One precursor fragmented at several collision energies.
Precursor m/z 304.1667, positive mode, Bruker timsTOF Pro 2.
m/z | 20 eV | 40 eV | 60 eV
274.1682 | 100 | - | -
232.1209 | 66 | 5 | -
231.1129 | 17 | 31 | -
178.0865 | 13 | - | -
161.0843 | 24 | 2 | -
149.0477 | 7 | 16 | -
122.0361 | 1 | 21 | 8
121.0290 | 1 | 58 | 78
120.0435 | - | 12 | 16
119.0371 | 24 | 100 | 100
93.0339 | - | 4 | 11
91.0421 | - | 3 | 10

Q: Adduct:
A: [M+H]+
Q: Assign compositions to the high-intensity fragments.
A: 93.0339 C6H5O+
Q: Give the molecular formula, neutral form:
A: C16H21N3O3
Q: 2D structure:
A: CCCCC(=O)Nc1nonc1-c1ccc(OC(C)C)cc1
Q: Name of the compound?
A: N-{4-[4-(propan-2-yloxy)phenyl]-1,2,5-oxadiazol-3-yl}pentanamide
